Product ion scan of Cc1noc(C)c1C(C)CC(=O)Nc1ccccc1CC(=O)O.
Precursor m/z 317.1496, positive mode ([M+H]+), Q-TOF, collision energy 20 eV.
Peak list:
Short (up to 5%)	82.065 [C5H8N+]
Medium (5 to 30%)	106.065 [C7H8N+] 134.060 [C8H8NO+] 152.071 [C8H10NO2+] 184.097 317.150 [C17H21N2O4+]
Tall (over 30%)	124.076 [C7H10NO+] 166.087 [C9H12NO2+]
CCS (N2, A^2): 170.1
